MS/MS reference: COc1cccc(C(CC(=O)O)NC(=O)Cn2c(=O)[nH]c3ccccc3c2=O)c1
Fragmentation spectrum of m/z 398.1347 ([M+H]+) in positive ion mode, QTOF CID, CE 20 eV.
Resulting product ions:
* 203.0461:100
* 175.0507:28
* 220.0726:17
* 161.0606:15
* 137.0603:14
* 179.0711:10
* 196.0974:7
* 136.0765:5
* 398.1361:4
* 338.1148:2
Collision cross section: 193.1
